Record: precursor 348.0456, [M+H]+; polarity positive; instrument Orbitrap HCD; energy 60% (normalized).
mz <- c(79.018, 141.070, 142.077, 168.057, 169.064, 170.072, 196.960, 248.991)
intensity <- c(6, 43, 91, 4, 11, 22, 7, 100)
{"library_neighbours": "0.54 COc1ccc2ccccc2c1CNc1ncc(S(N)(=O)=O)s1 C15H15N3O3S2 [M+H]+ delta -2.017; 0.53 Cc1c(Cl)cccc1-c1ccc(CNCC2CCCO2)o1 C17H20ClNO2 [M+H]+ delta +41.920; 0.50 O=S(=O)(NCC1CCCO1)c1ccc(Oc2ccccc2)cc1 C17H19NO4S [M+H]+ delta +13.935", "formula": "C14H14BrN5O", "precursor_ion": "C14H15BrN5O+", "smiles": "Cc1cc(-c2ccc(CNc3nnnn3C)o2)ccc1Br"}
